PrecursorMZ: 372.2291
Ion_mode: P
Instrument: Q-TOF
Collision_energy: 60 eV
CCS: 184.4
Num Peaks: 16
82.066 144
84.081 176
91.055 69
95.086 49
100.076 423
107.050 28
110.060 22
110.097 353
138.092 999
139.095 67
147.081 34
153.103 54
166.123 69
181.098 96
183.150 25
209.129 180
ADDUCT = [M+H]+
FORMULA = C21H29N3O3
SMILES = O=C(NCC1CCOc2ccccc21)N1CCC(N2CCCCC2=O)CC1
